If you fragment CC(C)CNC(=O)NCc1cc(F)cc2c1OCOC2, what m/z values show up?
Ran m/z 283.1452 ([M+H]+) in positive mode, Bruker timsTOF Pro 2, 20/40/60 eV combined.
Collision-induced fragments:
# low [≤ 5 %]
84.045 [C4H6NO+], 155.077 [C8H10FNO+], 253.128
# mid [5–30 %]
83.030 [C5H4F+], 253.138 [C13H18FN2O2+]
# high [> 30 %]
109.045 [C7H6F+], 137.039, 154.067 [C8H9FNO+]
